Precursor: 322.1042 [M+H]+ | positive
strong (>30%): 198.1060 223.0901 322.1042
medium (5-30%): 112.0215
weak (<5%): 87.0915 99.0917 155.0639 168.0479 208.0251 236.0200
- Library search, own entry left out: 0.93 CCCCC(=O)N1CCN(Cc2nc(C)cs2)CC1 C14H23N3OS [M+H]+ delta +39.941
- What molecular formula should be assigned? C15H19N3OS2
- Top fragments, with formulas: 223.0901 C11H15N2OS+; 198.1060 C9H16N3S+; 112.0215 C5H6NS+; 87.0915 C4H11N2+
- What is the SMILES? Cc1csc(CN2CCN(C(=O)Cc3cccs3)CC2)n1
- MS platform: Orbitrap ID-X
- Collision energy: NCE 20%
